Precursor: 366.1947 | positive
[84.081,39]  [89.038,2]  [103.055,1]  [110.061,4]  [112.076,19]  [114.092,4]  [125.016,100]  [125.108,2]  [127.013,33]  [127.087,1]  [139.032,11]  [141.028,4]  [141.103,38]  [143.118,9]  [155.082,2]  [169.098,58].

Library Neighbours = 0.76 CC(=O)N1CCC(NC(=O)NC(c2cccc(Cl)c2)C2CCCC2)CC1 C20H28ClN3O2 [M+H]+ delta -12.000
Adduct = [M+H]+
Candidate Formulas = C19H28ClN3O2 (+1.1 ppm), C18H28N3O3P (+1.6 ppm), C9H26ClF2N9O2 (+2.2 ppm), C11H26F3N5O5 (-3.2 ppm), C22H24FN3O (-8.0 ppm); 43 CHNOPSFCl formulas within 10 ppm
Formula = C19H28ClN3O2
Precursor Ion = C19H29ClN3O2+
Smiles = CNC(=O)C1CCCN(C(=O)NC(CC(C)C)c2ccc(Cl)cc2)C1
Instrument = Bruker timsTOF Pro 2
Collision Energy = 40 eV
Ccs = 190.2
